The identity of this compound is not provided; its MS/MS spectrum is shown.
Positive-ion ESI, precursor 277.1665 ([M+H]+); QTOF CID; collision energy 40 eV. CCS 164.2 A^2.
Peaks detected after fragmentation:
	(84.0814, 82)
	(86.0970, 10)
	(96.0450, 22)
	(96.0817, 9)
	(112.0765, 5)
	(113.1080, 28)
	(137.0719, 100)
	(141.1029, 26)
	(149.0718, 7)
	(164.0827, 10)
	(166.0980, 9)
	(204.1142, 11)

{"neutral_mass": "276.1586", "precursor_ion": "C14H21N4O2+", "fragments": "137.0719 C7H9N2O+; 113.1080 C6H13N2+; 84.0814 C5H10N+", "formula": "C14H20N4O2", "rdbe": "7", "groups": "lactam; methoxy; tertiary amine; pyrimidine", "name": "3-{4-methoxy-5H,6H,7H,8H-pyrido[4,3-d]pyrimidin-6-yl}azepan-2-one", "smiles": "n1cnc(OC)c2c1CCN(C1CCCCNC1=O)C2"}
